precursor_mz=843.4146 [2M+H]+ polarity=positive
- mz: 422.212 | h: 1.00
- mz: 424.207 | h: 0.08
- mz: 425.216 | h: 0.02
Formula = C21H31N3O4S
Instrument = Bruker timsTOF Pro 2
Collision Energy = 20 eV
Ccs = 286.4
